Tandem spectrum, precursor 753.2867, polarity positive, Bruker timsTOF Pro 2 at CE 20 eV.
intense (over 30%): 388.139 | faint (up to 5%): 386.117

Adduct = [2M+Na]+
Neutral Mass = 365.1488
Formula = C19H19N5O3
